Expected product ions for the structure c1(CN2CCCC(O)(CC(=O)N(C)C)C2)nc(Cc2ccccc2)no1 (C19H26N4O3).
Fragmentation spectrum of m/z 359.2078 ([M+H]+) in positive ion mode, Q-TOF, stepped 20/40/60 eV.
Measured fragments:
72.045	7	C3H6NO+
91.054	9	C7H7+
94.065	2	C6H8N+
96.081	17	C6H10N+
108.081	7	C7H10N+
110.097	3	C7H12N+
111.045	2	C6H7O2+
112.076	18	C6H10NO+
136.076	28	C8H10NO+
138.092	5	C8H12NO+
140.107	2	C8H14NO+
152.107	6	C9H14NO+
153.105	3	C8H13N2O+
154.087	3	C8H12NO2+
169.134	8	C9H17N2O+
181.134	45	C10H17N2O+
199.145	100	C10H19N2O2+
268.146	3	C16H18N3O+
341.198	11	C19H25N4O2+
359.208	22	C19H27N4O3+
